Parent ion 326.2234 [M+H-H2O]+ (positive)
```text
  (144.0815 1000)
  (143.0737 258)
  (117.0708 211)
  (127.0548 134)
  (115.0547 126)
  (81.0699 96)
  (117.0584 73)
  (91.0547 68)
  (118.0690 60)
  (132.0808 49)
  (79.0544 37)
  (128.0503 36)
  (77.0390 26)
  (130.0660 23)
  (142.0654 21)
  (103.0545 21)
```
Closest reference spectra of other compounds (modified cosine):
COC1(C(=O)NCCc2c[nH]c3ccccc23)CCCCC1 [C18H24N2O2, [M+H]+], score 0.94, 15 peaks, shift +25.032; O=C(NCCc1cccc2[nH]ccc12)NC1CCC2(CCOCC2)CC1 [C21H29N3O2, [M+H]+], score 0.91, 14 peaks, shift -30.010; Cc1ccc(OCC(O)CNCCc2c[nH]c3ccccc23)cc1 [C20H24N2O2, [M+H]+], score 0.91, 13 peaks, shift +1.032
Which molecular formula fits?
C20H29N3O2
Which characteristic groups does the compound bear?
alcohol; urea; benzene ring; indole
SMILES:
CC(O)(CNC(=O)NCCc1c[nH]c2ccccc12)C1CCCCC1
Which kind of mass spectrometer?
Bruker timsTOF Pro 2
CE:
60 eV
CCS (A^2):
176.1
